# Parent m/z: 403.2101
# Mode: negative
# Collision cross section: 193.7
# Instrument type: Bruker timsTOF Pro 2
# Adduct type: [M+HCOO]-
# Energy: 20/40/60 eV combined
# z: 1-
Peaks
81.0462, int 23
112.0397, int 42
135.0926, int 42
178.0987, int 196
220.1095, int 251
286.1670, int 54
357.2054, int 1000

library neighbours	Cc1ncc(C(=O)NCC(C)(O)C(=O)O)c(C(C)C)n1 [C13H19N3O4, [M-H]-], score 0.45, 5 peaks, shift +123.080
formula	C18H26N6O2
precursor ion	C19H27N6O4-
smiles	CCN1C(=O)CCC(C(=O)NCc2cn(C)nc2C)C1c1ccnn1C
